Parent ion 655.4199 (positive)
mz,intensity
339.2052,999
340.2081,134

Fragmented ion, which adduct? [2M+Na]+. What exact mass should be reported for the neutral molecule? 316.2151. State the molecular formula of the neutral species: C19H28N2O2. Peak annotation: 339.2052 C19H28N2NaO2+. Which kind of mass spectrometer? Bruker timsTOF Pro 2. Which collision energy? 20 eV. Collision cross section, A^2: 243.1.
